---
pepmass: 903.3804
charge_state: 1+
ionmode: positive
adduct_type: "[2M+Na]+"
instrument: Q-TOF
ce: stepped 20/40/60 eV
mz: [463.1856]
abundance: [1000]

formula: C25H24N6O2
fragments: 463.1856 C25H24N6NaO2+
